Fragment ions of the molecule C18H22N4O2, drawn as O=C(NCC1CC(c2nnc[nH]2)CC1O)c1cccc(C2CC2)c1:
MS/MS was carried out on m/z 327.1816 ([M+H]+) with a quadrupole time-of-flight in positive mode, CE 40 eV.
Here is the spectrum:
91.0547 92
115.0548 207
117.0705 184
136.0877 21
145.0655 999
148.0877 151
Collision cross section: 186.1
